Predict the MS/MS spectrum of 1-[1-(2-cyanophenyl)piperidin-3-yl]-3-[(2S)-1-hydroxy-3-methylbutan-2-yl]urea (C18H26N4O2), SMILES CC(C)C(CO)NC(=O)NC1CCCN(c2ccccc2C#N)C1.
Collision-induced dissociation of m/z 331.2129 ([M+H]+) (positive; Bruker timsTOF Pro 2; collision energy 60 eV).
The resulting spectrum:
{102.034, 23} "C7H4N+";{116.051, 11} "C8H6N+";{117.060, 20};{129.046, 100} "C8H5N2+";{130.059, 35};{131.061, 36} "C8H7N2+";{143.067, 44};{155.063, 11};{156.068, 12} "C10H8N2+";{156.081, 9} "C11H10N+";{157.078, 58} "C10H9N2+";{158.090, 14};{167.074, 54} "C12H9N+";{168.081, 70} "C12H10N+";{169.079, 47};{183.092, 17} "C12H11N2+";{185.108, 62} "C12H13N2+"
Collision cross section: 180.1
